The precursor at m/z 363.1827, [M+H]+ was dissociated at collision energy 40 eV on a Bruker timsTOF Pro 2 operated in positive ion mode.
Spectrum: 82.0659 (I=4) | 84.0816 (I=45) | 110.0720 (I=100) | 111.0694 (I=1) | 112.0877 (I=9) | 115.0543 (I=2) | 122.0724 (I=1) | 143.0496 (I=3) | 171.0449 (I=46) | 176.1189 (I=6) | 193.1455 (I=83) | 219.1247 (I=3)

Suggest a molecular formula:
C21H22N4O2
What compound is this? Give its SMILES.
c1cccc2ccc(C(=O)N3CCC(N(C)c4cccnn4)CC3)c(O)c12
Proper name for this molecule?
2-{4-[methyl(pyridazin-3-yl)amino]piperidine-1-carbonyl}naphthalen-1-ol
